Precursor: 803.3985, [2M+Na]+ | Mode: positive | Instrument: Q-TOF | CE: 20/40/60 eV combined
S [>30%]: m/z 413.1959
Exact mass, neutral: 390.2056. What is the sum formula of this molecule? C23H26N4O2. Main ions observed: 413.1959 C23H26N4NaO2+.
